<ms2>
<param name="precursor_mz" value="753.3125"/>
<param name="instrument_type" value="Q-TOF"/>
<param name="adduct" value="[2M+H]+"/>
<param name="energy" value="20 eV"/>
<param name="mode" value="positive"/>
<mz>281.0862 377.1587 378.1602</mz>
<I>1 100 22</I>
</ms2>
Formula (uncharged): C19H19F3N4O
Rings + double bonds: 11
